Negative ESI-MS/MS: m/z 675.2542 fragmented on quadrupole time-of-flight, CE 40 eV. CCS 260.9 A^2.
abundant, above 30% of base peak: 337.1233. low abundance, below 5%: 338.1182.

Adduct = [2M-H]-
Formula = C16H22N2O4S
